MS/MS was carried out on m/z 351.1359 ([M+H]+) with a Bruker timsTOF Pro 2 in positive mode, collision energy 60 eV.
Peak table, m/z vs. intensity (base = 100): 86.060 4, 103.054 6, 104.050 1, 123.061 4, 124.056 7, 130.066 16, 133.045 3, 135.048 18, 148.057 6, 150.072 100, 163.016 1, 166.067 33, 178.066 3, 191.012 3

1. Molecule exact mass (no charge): 350.1278
2. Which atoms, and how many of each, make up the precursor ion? C17H20FN2O5+
3. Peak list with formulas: 166.067 C9H9FNO+; 150.072 C9H9FN+; 135.048 C8H6FN+
4. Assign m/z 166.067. C9H9FNO+
5. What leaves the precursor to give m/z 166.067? C8H11NO4
6. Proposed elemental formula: C17H19FN2O5
7. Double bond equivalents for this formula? 9
8. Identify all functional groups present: carboxylic acid, amide, lactam, benzene ring, morpholine, aryl fluoride
9. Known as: 4-[3-(6-fluoro-2-oxo-1,2,3,4-tetrahydroquinolin-1-yl)propanoyl]morpholine-2-carboxylic acid
10. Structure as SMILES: O=C(O)C1CN(C(=O)CCN2C(=O)CCc3cc(F)ccc32)CCO1
